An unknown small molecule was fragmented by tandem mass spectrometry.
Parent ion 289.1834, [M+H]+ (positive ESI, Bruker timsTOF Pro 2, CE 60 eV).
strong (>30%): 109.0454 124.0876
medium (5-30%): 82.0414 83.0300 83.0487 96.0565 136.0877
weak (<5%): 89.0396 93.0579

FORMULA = C16H21FN4
SMILES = CCC(NCc1nnc2n1CCCC2)c1ccccc1F
